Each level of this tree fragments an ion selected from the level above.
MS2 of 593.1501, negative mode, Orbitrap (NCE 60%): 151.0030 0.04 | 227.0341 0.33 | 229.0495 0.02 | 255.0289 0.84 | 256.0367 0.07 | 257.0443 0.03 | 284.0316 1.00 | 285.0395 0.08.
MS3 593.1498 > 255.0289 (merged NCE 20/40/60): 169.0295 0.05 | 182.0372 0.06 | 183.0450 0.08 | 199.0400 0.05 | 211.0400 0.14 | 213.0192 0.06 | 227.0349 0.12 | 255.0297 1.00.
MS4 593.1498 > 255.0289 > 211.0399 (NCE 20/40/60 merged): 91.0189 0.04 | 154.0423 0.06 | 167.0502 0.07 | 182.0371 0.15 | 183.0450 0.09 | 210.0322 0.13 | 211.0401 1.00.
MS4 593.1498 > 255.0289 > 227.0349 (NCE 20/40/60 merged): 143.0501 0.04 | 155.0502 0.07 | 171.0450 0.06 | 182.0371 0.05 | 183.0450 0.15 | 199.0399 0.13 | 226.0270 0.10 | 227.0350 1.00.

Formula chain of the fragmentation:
C27H29O15- -(C13H22O10)-> C14H7O5- -(CO2)-> C13H7O3-
C27H29O15- -(C13H22O10)-> C14H7O5- -(CO)-> C13H7O4-
Q: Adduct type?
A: [M-H]-
Q: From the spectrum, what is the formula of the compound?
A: C27H30O15
Q: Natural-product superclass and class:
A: Shikimates and Phenylpropanoids / Flavonoids / Flavonols
Q: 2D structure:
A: CC1OC(OC2C(Oc3c(-c4ccc(O)cc4)oc4cc(O)cc(O)c4c3=O)OC(CO)C(O)C2O)C(O)C(O)C1O
Q: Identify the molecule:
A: Kaempferol-3-glucorhamnoside
